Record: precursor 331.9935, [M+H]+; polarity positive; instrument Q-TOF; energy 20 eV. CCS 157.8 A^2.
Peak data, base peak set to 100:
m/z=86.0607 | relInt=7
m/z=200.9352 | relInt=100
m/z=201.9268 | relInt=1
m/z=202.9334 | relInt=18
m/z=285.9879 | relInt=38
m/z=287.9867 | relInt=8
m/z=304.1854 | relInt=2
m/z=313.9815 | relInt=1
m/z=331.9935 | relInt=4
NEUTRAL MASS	330.9855
FORMULA	C12H11BrFNO4
FRAGMENTS	285.9879 C11H10BrFNO2+, 200.9352 C7H3BrFO+, 86.0607 C4H8NO+
GROUPS	carboxylic acid; amide; benzene ring; morpholine; aryl fluoride; aryl bromide
SMILES	O=C(O)C1COCCN1C(=O)c1cc(F)ccc1Br
